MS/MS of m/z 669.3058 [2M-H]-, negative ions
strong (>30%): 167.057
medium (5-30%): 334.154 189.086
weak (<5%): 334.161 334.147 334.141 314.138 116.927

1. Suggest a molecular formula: C13H20F3N5O2
2. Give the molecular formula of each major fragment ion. 167.057 C6H7N4O2-
3. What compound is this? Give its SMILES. COCc1nnc(CNC(=O)N2CCCC(C(F)(F)F)C2C)[nH]1
4. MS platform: Bruker timsTOF Pro 2
5. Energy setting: 60 eV
6. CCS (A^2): 259.3
